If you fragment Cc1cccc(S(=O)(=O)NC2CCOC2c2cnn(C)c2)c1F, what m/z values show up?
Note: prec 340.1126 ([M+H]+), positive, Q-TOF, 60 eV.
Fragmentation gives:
mz_values <- c(80.0498, 83.0298, 83.0611, 84.0446, 95.0608, 105.0452, 107.0613, 109.0110, 109.0453, 109.0768, 111.0559, 119.0610, 120.0564, 121.0639, 125.0404, 136.0877)
intensity_values <- c(0.08, 0.38, 0.18, 0.06, 0.28, 0.08, 0.13, 0.11, 1.00, 0.11, 0.47, 0.12, 0.05, 0.09, 0.09, 0.19)
label <- c("C5H6N+", NA, "C4H7N2+", "C4H6NO+", "C5H7N2+", "C6H5N2+", NA, "C6H5S+", "C7H6F+", NA, NA, NA, NA, NA, NA, NA)
CCS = 174.2
